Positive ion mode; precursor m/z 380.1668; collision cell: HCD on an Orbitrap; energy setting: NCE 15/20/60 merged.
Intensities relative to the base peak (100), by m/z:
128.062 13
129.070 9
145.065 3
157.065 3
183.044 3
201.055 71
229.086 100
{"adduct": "[M+H]+", "neutral_mass": "379.1595", "precursor_ion": "C20H24F2NO4+", "fragments": "229.086 C14H13O3+, 201.055 C12H9O3+, 128.062 C10H8+", "formula": "C20H23F2NO4", "rdbe": "9", "groups": "ester; alcohol; tertiary amine; benzene ring; piperidine; furan", "smiles": "CCOC(=O)c1ccc(-c2ccc(CN3CCC(O)(C(F)F)CC3)o2)cc1"}
